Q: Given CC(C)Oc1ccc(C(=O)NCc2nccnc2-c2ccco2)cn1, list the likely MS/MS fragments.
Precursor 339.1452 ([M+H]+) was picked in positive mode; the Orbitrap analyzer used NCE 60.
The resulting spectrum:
{94.0284, 6} (C5H4NO+)
{104.0492, 2} (C7H6N+)
{122.0234, 100} (C6H4NO2+)
{131.0602, 17} (C8H7N2+)
{146.0714, 3} (C8H8N3+)
{159.0552, 23} (C9H7N2O+)
{175.0739, 4} (C9H9N3O+)
{176.0821, 3} (C9H10N3O+)
